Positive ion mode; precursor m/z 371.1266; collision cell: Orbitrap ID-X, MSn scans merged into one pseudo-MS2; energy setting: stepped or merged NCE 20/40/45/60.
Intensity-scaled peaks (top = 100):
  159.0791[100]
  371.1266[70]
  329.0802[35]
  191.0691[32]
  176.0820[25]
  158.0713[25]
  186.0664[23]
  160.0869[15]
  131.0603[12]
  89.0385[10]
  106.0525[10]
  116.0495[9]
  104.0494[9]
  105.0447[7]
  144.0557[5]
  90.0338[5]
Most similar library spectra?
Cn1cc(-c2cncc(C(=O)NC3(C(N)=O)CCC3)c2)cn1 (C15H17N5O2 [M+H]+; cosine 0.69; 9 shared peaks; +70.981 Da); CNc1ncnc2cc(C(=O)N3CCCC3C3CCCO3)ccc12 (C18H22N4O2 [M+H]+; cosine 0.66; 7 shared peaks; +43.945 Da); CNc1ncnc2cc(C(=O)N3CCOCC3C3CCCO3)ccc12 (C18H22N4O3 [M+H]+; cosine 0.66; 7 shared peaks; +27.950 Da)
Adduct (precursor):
[M+H]+
Candidate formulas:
C11H20ClF5N4O2 (-0.5 ppm), C19H19ClN4O2 (-0.9 ppm), C16H25ClF2O3S (+3.3 ppm), C12H15F5N6O2 (+4.5 ppm); 56 CHNOPSFCl formulas within 5 ppm
Determine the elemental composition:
C19H19ClN4O2
What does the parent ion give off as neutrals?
C3H6 (propene) to 329.0802
Write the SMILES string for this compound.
CCCOc1ccc(NC(=O)c2cncc(-c3cnn(C)c3)c2)cc1Cl
Name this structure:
N-(3-chloro-4-propoxyphenyl)-5-(1-methyl-1H-pyrazol-4-yl)pyridine-3-carboxamide
